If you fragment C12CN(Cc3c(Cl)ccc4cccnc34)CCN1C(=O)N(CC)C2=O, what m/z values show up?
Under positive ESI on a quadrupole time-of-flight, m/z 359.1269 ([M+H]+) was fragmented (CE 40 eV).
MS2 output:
# High, >30%
176.027
# Mid, 5-30%
141.058
Collision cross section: 182.4
